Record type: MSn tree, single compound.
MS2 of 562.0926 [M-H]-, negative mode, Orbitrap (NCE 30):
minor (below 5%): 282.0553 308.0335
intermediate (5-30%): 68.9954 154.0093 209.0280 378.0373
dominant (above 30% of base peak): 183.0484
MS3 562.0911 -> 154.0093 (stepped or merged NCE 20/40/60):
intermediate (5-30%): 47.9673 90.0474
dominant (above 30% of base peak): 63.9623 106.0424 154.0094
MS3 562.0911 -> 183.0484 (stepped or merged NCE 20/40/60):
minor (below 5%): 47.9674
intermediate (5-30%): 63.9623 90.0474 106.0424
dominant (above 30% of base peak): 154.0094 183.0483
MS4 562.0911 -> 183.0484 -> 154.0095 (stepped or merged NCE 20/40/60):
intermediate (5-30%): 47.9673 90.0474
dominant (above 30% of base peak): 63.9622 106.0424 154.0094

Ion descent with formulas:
C25H19F7NO4S- -(C16H8F7NO2)-> C9H11O2S- -(C2H5)-> C7H6O2S-
Question: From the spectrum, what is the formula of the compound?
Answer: C25H20F7NO4S
Question: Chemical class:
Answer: Benzenoids > Benzene and substituted derivatives > Biphenyls and derivatives
Question: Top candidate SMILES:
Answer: CCS(=O)(=O)c1ccc(CC(=O)Nc2ccc(-c3ccc(C(O)(C(F)(F)F)C(F)(F)F)cc3F)cc2)cc1
